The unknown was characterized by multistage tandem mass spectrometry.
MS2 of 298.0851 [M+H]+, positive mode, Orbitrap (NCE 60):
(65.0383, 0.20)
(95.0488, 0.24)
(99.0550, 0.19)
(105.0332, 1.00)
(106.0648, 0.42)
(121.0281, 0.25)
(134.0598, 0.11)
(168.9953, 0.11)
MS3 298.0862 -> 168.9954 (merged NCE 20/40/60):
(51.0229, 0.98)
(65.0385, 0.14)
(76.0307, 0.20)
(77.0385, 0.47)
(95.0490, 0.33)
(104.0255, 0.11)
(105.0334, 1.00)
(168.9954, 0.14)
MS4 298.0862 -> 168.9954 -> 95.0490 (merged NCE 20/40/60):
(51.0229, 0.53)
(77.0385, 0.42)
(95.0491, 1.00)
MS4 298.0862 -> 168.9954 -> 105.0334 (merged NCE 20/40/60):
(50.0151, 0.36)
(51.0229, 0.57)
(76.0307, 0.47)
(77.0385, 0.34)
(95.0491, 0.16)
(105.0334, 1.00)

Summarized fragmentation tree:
C12H16N3O4S+ -(C5H11N3O)-> C7H5O3S+ -(O2S)-> C7H5O+
{"formula": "C12H15N3O4S", "smiles": "CNC(=O)c1cccc(S(=O)(=O)N2CCNC(=O)C2)c1"}
